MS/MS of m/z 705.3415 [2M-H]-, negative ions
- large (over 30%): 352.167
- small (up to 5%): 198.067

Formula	C20H23N3O3
Fragments	352.167 C20H22N3O3-; 198.067 C11H8N3O-
Groups	carboxylic acid, amide, benzene ring, pyrimidine
Smiles	O=C(NC1CCCCCCC1C(=O)O)c1cnc(-c2ccccc2)nc1
Instrument	Bruker timsTOF Pro 2
Collision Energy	stepped 20/40/60 eV
Ccs	271.2
